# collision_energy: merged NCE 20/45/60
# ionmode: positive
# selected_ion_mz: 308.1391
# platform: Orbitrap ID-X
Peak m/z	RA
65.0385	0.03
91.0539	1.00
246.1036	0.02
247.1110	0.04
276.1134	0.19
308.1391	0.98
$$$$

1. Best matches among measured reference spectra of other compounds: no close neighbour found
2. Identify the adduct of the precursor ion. [M+H]+
3. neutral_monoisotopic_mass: 307.1321
4. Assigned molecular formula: C18H17N3O2
5. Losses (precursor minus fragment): CH4O (methanol) to 276.1134
6. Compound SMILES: COC(=O)c1cnc2nc(C)ccc2c1NCc1ccccc1
